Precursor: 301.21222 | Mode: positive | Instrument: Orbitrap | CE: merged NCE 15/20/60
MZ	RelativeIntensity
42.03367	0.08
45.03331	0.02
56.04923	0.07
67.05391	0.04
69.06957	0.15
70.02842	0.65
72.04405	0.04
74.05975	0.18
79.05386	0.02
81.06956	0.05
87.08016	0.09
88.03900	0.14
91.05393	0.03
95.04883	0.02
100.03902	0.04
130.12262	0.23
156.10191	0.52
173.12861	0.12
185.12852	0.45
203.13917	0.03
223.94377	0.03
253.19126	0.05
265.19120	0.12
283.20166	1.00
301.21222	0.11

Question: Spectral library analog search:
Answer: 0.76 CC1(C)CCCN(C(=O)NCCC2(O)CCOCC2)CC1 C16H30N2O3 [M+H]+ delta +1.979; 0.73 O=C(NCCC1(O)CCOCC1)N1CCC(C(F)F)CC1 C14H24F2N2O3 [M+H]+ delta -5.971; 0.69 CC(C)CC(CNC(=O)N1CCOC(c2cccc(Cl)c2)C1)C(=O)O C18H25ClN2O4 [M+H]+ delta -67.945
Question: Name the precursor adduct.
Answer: [M+H]+
Question: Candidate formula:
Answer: C15H28N2O4
Question: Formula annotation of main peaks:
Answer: 283.20166 C15H27N2O3+; 156.10191 C8H14NO2+; 70.02842 C3H4NO+
Question: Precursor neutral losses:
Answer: H2O (water) to 283.20166
Question: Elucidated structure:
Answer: CC(C)C1CN(C(=O)NCCC2(O)CCOCC2)CCO1
